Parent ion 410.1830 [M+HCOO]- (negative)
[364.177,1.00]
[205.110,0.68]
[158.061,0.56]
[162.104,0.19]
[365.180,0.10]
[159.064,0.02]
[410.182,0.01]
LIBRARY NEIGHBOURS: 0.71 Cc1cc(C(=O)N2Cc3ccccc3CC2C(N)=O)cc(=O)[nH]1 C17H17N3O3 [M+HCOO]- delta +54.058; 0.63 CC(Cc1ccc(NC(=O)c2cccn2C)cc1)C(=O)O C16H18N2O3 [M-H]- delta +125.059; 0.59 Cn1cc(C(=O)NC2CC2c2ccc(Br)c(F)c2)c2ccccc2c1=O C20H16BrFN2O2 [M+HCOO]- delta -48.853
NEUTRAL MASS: 365.1852
FORMULA: C20H23N5O2
SMILES: O=C(Nc1ccc(N2CCCC2)nc1)NC1CC(=O)N(c2ccccc2)C1
NAME: 3-(5-oxo-1-phenylpyrrolidin-3-yl)-1-[6-(pyrrolidin-1-yl)pyridin-3-yl]urea
INSTRUMENT: Bruker timsTOF Pro 2
COLLISION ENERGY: 20 eV
CCS: 212.9
